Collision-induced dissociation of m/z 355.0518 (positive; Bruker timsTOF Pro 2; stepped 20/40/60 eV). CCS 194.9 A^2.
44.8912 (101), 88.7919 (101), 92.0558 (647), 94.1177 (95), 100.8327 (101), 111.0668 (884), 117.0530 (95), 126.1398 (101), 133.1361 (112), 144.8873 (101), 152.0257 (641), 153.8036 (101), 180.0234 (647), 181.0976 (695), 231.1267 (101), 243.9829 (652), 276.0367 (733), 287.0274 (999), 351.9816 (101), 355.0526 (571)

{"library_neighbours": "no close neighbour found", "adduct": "[M+H]+", "candidate_formulas": "C15H15ClN2O4S (+1.2 ppm), C18H11ClF4O (+3.0 ppm), C10H9F3N4O7 (+6.2 ppm); 154 CHNOPSFCl formulas within 10 ppm", "formula": "C15H15ClN2O4S", "fragments": "287.0274 C11H12ClN2O3S+, 243.9829 C9H7ClNO3S+, 111.0668 C6H9NO+", "smiles": "CN(Cc1ccco1)S(=O)(=O)c1cc2c(cc1Cl)CCC(=O)N2"}
